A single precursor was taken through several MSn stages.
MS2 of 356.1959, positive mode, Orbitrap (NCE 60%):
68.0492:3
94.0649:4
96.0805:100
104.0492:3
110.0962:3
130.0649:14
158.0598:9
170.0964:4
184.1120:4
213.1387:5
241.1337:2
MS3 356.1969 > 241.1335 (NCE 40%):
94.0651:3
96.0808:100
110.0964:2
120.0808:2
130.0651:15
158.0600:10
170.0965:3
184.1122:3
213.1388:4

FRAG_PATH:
C20H26N3O3+ -(C5H9NO2)-> C15H17N2O+
adduct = [M+H]+
formula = C20H25N3O3
smiles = o1nc(-c2ccccc2)cc1CN1CCCCC1C(=O)N1CCOCC1
